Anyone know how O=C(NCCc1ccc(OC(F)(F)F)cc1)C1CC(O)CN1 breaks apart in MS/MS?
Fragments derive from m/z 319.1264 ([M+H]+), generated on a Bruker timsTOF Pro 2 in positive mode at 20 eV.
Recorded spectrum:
mz,intensity
68.050,6
86.060,100
142.044,7
170.040,5
189.053,2
206.080,7
301.117,4
319.127,84
Ion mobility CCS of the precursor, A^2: 164.7
